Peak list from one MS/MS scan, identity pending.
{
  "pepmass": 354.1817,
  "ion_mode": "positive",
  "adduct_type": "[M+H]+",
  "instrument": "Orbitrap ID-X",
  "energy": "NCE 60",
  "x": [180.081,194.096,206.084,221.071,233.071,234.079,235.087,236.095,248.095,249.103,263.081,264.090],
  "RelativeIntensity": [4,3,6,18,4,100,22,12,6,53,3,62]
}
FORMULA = C20H23N3O3
GROUPS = methoxy, tertiary amine, benzene ring, pyridine
SMILES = COc1cc(-c2cn(C)c(=O)c3cnccc23)cc(OC)c1CN(C)C
